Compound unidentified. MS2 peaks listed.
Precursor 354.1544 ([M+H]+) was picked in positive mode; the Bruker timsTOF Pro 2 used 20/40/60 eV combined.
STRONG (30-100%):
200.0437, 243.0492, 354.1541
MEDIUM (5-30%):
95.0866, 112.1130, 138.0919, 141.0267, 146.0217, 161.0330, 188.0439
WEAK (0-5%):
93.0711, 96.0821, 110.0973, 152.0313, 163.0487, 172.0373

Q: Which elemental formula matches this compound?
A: C16H18F3N5O
Q: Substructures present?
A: urea, pyridine, piperidine, trifluoromethyl
Q: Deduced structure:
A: O=C(NCc1nnc2ccc(C(F)(F)F)cn12)N1CCCC2(CC2)C1
